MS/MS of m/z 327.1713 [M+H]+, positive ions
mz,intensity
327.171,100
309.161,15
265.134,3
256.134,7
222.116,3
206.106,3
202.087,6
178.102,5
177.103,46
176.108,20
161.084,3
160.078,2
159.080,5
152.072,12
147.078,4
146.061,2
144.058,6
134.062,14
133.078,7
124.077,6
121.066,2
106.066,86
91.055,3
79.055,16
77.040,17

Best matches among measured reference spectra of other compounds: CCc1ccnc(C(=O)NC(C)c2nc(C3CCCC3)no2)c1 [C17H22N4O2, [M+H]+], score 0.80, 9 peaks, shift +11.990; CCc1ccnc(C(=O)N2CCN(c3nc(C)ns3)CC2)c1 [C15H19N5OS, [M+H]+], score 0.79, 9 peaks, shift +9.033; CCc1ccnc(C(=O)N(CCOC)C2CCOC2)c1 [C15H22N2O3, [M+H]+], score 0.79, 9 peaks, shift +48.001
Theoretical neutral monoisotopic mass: 326.1630
Give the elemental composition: C19H22N2O3
What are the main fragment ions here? 177.103 C10H13N2O+; 176.108 C11H14NO+; 106.066 C7H8N+; 79.055 C6H7+; 77.040 C6H5+
Peaks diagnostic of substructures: 77.040 = phenyl
Tentative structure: COc1cccc(C2CN(C(=O)c3cc(C)c(C)cn3)CCO2)c1
Instrument: Bruker timsTOF Pro 2
CE: 20/40/60 eV combined
Collision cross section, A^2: 176.8
